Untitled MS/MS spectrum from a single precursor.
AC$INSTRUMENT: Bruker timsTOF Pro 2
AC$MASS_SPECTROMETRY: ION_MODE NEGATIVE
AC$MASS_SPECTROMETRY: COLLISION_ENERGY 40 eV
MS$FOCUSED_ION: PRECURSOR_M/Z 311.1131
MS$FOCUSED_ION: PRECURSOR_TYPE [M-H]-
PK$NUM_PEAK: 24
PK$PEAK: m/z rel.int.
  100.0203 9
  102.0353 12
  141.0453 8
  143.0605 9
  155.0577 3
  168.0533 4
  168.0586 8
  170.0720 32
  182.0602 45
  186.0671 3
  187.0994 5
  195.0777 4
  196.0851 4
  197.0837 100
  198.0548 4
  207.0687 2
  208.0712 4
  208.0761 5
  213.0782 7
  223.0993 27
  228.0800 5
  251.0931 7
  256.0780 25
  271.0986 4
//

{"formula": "C14H15F3N4O", "smiles": "Cn1cc(Nc2cccc(NC(=O)CCC(F)(F)F)c2)cn1", "name": "4,4,4-trifluoro-N-{3-[(1-methyl-1H-pyrazol-4-yl)amino]phenyl}butanamide"}
